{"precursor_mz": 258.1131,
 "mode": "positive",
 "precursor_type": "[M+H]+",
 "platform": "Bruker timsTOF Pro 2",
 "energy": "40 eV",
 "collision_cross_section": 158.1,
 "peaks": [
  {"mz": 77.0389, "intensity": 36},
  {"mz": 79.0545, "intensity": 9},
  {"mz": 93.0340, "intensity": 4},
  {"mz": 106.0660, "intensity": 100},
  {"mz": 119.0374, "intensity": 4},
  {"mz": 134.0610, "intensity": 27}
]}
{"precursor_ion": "C15H16NO3+", "fragments": "134.0610 C8H8NO+, 106.0660 C7H8N+, 77.0389 C6H5+", "formula": "C15H15NO3", "rdbe": "9", "smiles": "O(C(=O)N(C)c1ccccc1)c1ccc(OC)cc1", "name": "4-methoxyphenyl N-methyl-N-phenylcarbamate"}
